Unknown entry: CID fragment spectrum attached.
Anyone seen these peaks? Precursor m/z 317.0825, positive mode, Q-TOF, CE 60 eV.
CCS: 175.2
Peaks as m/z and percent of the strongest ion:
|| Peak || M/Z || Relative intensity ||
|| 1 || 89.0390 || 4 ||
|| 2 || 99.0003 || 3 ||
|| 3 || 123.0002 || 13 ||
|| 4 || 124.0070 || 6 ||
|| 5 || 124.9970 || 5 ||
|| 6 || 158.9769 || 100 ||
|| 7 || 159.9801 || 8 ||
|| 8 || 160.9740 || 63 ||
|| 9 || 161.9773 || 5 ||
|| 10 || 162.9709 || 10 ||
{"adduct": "[M+H]+", "precursor_ion": "C14H19Cl2N2O2+", "formula": "C14H18Cl2N2O2", "smiles": "NC(=O)C1(CNCc2cc(Cl)cc(Cl)c2)CCOCC1", "name": "4-({[(3,5-dichlorophenyl)methyl]amino}methyl)oxane-4-carboxamide"}
